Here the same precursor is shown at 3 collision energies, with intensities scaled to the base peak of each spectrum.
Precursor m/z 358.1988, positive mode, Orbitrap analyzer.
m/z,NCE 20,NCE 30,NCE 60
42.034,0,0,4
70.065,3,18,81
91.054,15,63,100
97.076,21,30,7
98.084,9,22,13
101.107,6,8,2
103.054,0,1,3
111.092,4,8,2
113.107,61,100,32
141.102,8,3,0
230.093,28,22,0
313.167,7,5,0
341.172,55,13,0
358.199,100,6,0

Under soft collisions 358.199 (C17H24N7O2+) leads; under hard collisions 91.054 (C7H7+) leads.
1. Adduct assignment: [M+H]+
2. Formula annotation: C17H23N7O2
3. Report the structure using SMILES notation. CN1CCN(CC(=O)Nc2c(C(N)=O)nnn2Cc2ccccc2)CC1
